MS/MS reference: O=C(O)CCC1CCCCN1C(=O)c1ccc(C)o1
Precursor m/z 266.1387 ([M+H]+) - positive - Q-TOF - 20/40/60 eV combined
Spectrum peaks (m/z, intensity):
109.0294 (100)
266.1400 (8)
140.1076 (6)
248.1286 (4)
CCS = 157.4
